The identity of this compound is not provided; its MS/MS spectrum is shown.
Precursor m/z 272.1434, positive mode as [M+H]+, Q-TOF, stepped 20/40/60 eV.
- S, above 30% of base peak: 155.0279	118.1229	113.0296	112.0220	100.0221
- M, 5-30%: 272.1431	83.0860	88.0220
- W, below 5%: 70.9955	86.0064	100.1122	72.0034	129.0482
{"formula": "C12H21N3O2S", "groups": "alcohol, urea, thiazole", "smiles": "Cc1ncc(CNC(=O)NC(CO)CC(C)C)s1"}
